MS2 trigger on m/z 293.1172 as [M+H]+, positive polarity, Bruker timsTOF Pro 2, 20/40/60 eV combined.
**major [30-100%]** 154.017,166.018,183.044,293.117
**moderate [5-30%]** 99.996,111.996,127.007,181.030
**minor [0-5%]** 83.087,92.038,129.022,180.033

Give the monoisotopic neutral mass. 292.1091. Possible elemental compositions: C14H17ClN4O (+2.9 ppm), C13H17N4O2P (+3.5 ppm), C7H13F5N6O (+9.7 ppm); 39 CHNOPSFCl formulas within 10 ppm. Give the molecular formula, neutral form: C14H17ClN4O. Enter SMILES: C=C(C)CC(C)C(=O)NCc1nnc2ccc(Cl)cn12. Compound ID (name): N-({6-chloro-[1,2,4]triazolo[4,3-a]pyridin-3-yl}methyl)-2,4-dimethylpent-4-enamide.
